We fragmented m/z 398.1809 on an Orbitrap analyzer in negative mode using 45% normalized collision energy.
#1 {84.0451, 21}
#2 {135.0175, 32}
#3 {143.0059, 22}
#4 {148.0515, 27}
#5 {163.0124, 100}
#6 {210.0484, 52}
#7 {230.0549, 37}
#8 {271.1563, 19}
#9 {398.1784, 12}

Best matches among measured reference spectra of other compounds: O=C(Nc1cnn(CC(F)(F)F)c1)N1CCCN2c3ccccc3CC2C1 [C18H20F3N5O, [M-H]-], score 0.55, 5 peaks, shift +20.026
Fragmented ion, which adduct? [M-H]-
What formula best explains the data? C18H24F3N5O2
Molecular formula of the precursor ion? C18H23F3N5O2-
Fragmentation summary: 271.1563 C15H19N4O-; 230.0549 C9H7F3N3O-; 210.0484 C9H6F2N3O-; 148.0515 C7H6N3O-; 84.0451 C4H6NO-
Translate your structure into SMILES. O=C(Nc1cn(CC(F)(F)F)nc1C1CC1)N1CCC(N2CCCC2=O)CC1
